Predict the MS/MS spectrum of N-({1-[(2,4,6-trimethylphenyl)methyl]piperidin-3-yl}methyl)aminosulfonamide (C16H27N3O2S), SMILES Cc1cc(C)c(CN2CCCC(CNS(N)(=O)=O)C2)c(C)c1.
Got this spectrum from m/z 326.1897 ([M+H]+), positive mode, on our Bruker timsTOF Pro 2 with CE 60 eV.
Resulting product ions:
133.1016/100, 105.0701/48, 91.0543/22, 117.0703/16, 118.0780/14, 115.0548/11, 77.0387/8, 131.0862/8, 93.0699/7, 79.0543/7, 103.0546/6, 107.0856/2
